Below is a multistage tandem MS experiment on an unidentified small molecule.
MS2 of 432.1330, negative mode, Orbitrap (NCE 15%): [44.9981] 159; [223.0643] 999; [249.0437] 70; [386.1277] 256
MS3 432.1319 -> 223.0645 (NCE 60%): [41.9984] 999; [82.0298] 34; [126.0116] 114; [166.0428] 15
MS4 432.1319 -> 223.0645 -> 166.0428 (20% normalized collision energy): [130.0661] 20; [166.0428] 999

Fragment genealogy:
C21H23ClN3O5- -(C10H11NO4)-> C11H12ClN2O- -(C2H3NO)-> C9H9ClN-
Question: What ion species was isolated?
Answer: [M+HCOO]-
Question: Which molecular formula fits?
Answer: C20H22ClN3O3
Question: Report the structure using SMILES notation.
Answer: CCOc1ccccc1NC(=O)NCC1CC(=O)N(c2ccc(Cl)cc2)C1
